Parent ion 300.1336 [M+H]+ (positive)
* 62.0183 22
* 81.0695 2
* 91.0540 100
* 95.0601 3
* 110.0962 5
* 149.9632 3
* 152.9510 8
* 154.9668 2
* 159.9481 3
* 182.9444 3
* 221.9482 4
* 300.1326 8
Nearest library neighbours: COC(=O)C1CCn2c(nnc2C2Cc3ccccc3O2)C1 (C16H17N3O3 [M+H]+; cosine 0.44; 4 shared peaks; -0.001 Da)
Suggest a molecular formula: C16H17N3O3
Degrees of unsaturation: 10
What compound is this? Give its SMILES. OC(=O)CCN(Cc1ccccc1)C(=O)c1cc(C)ncn1
MS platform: Orbitrap ID-X
Collision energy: 30% (normalized)
